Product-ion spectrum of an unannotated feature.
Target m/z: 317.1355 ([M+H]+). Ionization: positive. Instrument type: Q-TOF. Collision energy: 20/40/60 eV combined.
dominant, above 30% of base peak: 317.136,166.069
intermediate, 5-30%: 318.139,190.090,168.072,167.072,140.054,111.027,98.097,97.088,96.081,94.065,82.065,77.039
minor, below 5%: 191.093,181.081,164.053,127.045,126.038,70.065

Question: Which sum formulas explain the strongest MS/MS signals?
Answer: 190.090 C8H16NO2S+; 168.072 C8H12N2S+; 166.069 C9H12NS+; 140.054 C7H10NS+; 111.027 C6H7S+; 98.097 C6H12N+; 96.081 C6H10N+; 82.065 C5H8N+
Question: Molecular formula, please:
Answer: C14H24N2O2S2
Question: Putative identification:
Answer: N-[2-(ethanesulfonyl)ethyl]-2-ethyl-N-methyl-4,5,6,7-tetrahydro-1,3-benzothiazol-7-amine
Question: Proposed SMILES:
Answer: CCc1nc2c(s1)C(N(C)CCS(=O)(=O)CC)CCC2
